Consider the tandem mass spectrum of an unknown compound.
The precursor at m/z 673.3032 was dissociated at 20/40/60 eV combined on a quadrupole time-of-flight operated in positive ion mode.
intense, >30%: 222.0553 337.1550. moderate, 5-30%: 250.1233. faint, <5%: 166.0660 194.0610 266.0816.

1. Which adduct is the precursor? [2M+H]+
2. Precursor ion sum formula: C40H41N4O6+
3. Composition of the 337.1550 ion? C20H21N2O3+
4. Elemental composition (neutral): C20H20N2O3
5. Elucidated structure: CC1(C)CN(C(=O)c2ccc3noc(-c4ccccc4)c3c2)CCO1
